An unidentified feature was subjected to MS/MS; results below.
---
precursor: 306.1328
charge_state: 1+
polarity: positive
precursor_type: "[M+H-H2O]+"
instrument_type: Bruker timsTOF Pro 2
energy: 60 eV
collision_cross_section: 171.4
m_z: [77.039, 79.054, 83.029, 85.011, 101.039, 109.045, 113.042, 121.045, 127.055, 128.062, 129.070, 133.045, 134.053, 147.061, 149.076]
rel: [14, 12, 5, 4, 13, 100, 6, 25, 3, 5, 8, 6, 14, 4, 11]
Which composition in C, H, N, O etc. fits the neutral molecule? C17H22FNO2S. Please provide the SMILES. c1c(F)cccc1C1(C(=O)NCC2(O)CCSCC2)CCC1.
